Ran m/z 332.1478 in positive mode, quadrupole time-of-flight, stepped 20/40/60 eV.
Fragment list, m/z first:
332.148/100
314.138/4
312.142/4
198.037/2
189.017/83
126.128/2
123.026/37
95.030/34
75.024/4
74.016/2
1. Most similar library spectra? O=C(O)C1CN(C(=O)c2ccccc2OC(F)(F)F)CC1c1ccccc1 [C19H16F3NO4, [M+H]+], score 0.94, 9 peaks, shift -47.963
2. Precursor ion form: [M+H]+
3. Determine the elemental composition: C16H20F3NO3
4. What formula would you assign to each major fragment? 314.138 C16H19F3NO2+, 312.142 C16H20F2NO3+, 189.017 C8H4F3O2+
5. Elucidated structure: c1ccc(C(=O)N2CCC(CO)(CCC)C2)c(OC(F)(F)F)c1
